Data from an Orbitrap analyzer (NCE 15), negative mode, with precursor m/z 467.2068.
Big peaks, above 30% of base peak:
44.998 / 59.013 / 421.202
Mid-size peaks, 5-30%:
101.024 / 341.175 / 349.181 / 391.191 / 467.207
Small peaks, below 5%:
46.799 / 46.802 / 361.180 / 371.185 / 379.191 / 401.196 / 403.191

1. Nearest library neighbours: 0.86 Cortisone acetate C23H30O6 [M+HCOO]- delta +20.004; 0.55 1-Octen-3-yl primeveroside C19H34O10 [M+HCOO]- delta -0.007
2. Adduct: [M+HCOO]-
3. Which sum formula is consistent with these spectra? C23H31FO6
4. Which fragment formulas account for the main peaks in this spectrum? 421.202 C23H30FO6-; 349.181 C23H25O3-; 341.175 C21H25O4-; 59.013 C2H3O2-; 44.998 CHO2-
5. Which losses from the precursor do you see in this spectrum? CH2O2 (formic acid from the adduct) to 421.202
6. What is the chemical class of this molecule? Pregnane steroids
7. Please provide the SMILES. CC(=O)OCC(=O)C1(O)CCC2C3CCC4=CC(=O)CCC4(C)C3(F)C(O)CC21C
8. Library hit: Fludrocortisone acetate
